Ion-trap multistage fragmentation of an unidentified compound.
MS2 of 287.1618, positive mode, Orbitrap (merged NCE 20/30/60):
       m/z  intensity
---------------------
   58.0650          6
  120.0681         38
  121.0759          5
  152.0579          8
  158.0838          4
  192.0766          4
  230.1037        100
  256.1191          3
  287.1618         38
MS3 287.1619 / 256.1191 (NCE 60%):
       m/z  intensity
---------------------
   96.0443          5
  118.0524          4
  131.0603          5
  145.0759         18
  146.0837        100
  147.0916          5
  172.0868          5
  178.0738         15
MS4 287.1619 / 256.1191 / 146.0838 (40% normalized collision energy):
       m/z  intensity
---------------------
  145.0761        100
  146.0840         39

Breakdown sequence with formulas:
C14H19N6O+, minus CH5N gives C13H14N5O+, minus C4H4N3O gives C9H10N2+
Ion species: [M+H]+
What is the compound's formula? C14H18N6O
Identify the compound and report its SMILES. C1CN(c2cc(C(=O)Nc3cn[nH]c3)ccn2)CCN1C
